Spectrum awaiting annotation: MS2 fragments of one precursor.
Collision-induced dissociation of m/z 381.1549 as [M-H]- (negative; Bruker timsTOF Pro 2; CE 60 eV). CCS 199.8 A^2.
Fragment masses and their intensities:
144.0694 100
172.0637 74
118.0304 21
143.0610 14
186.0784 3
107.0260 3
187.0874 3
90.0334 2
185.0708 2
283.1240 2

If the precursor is [M-H]-, then M = 381.1549 + 1.0073 = 382.1622 Da.
formula_candidates=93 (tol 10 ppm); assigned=C18H21F3N4O2; error=+1.3 ppm; rdbe=9
Going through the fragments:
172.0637 C10H8N2O-, loss of C8H12F3N2O
144.0694 C9H8N2-, loss of C9H12F3N2O2
143.0610 C9H7N2-, loss of C9H13F3N2O2
The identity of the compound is C1CC(NC(=O)c2nc(-c3cccc(OC)c3)[nH]c2C)CN1CC(F)(F)F, formula C18H21F3N4O2.
